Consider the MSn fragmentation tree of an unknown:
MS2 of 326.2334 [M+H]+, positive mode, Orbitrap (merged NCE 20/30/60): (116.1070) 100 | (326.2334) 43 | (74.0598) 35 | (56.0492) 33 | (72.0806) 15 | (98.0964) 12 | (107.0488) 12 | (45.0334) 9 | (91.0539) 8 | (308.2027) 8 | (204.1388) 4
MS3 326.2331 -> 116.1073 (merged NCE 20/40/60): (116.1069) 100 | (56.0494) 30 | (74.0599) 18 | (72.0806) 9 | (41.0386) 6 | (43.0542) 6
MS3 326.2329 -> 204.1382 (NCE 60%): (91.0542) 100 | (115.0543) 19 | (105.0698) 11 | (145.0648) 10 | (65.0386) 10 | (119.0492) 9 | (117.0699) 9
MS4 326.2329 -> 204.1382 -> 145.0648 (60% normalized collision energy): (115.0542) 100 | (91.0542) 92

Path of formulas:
C18H32NO4+ -(C12H18O3)-> C6H14NO+
C18H32NO4+ -(C5H14O3)-> C13H18NO+ -(C3H9N)-> C10H9O+
Q: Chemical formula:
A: C18H31NO4
Q: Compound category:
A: Benzylethers
Q: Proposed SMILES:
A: CC(C)NCC(O)COc1ccc(COCCOC(C)C)cc1
Q: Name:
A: Bisoprolol
